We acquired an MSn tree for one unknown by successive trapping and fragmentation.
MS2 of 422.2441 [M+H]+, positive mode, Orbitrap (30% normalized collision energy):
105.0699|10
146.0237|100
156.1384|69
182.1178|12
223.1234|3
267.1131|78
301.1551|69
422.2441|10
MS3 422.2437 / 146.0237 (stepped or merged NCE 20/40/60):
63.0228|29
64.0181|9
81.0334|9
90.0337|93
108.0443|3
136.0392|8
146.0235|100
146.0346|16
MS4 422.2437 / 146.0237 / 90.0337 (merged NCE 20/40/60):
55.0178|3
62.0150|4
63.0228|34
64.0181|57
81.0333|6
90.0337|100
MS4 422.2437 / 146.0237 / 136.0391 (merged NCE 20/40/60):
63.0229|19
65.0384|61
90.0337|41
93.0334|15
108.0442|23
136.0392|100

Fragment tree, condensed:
C25H32N3O3+, minus C17H28N2O gives C8H4NO2+, minus C2O2 gives C6H4N+
Q: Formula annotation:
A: C25H31N3O3
Q: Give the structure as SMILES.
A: O=C(NCCc1ccccc1)c1ccc(NC(=O)N2CCC(C3CCOCC3)C2)cc1
